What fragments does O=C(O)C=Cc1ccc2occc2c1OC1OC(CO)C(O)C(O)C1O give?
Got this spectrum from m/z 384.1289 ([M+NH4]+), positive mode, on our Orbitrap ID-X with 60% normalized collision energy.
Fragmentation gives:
69.033 <3>[C4H5O+]  85.028 <7>[C4H5O2+]  97.028 <2>[C5H5O2+]  105.070 <3>  107.049 <10>[C7H7O+]  115.054 <25>[C9H7+]  131.049 <100>[C9H7O+]  133.065 <4>[C9H9O+]  135.044 <10>[C8H7O2+]  143.049 <25>[C10H7O+]  159.044 <36>[C10H7O2+]  161.060 <2>[C10H9O2+]  163.039 <26>[C9H7O3+]  187.039 <39>[C11H7O3+]
